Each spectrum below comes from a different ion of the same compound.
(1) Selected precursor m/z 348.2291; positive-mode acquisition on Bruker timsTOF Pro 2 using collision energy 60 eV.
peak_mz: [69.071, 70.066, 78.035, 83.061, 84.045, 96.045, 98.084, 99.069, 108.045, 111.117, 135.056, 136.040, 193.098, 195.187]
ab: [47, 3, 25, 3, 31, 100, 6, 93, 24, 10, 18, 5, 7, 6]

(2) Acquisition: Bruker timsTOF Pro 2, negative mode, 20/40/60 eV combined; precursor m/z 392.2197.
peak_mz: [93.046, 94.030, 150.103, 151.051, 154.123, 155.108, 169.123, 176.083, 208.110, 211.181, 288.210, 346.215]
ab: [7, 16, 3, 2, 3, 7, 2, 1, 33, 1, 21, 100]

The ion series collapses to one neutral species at 347.2218 from 348.2291 as [M+H]+, 347.2215 from 392.2197 as [M+HCOO]-.
FORMULA	C19H29N3O3
FRAGMENTS	from the [M+HCOO]- precursor, 346.215 C19H28N3O3-, 288.210 C17H26N3O-, 208.110 C10H14N3O2-, 94.030 C5H4NO-, 93.046 C5H5N2-
SMILES	c1ccc(OCC(=O)NC(C)CNC(=O)C2CCC(C)(C)CC2)cn1
